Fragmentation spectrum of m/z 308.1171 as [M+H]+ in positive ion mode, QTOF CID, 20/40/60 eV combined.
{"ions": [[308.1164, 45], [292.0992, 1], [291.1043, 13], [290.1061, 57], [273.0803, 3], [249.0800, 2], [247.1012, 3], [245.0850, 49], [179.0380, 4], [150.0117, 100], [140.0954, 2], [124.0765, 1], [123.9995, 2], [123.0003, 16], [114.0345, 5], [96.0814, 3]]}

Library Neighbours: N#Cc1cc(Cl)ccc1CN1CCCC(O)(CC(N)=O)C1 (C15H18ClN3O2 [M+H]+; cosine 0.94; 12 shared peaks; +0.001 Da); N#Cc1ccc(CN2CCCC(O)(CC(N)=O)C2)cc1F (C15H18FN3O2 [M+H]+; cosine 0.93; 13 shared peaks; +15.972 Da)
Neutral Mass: 307.1088
Formula: C15H18ClN3O2
Precursor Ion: C15H19ClN3O2+
Neutral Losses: H2O (water) to 290.1061
Smiles: OC1(CC(N)=O)CCCN(Cc2ccc(C#N)cc2Cl)C1
